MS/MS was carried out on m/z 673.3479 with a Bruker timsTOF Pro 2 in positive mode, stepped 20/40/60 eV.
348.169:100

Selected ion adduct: [2M+Na]+. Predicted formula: C19H23N3O2.
